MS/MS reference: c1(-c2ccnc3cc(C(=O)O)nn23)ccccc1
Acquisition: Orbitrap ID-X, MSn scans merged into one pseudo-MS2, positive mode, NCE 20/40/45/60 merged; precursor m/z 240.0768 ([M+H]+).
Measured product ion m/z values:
103.054 19
115.054 18
128.049 25
140.050 20
167.060 21
194.071 26 C12H8N3+
196.087 24 C12H10N3+
240.077 100 C13H10N3O2+
